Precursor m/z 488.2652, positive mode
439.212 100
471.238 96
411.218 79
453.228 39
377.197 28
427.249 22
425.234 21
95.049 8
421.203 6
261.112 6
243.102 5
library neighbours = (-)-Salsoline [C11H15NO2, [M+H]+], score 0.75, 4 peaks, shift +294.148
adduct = [M+NH4]+
formula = C27H34O7
fragments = 471.238 C27H35O7+; 453.228 C27H33O6+; 439.212 C26H31O6+; 411.218 C25H31O5+; 377.197 C21H29O6+
class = Prenol lipids / Triterpenoids
groups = ester; lactone; ketone; methoxy; furan
name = Methyl angolensate
smiles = C=C1C2CCC3(C)C(c4ccoc4)OC(=O)CC13OC1CC(=O)C(C)(C)C(CC(=O)OC)C12C
main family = Meliaceae
instrument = Orbitrap ID-X
collision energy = NCE 15
